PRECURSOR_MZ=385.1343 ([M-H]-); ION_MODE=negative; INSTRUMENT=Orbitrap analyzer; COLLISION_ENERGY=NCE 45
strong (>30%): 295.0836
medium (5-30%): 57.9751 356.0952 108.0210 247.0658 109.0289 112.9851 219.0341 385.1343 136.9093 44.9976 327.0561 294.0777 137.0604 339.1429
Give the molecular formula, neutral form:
C19H22N4O3S
2D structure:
CCOc1cc(C2C3=C(CCCC3=O)Nc3nc(SCC)nn32)ccc1O
